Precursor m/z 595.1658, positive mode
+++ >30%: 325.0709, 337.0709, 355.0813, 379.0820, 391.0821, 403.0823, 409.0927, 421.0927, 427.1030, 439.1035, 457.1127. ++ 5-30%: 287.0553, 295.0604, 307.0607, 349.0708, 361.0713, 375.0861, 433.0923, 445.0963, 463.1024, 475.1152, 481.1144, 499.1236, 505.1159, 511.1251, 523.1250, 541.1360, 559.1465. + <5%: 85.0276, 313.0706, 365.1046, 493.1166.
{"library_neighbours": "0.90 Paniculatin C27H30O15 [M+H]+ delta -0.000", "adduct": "[M+H]+", "formula": "C27H30O15", "class": "Flavonoid glycosides", "smiles": "O=c1cc(-c2ccc(O)cc2)oc2c(C3OC(CO)C(O)C(O)C3O)c(O)c(C3OC(CO)C(O)C(O)C3O)c(O)c12", "name": "Vicenin 2", "instrument": "Orbitrap ID-X", "collision_energy": "NCE 30"}
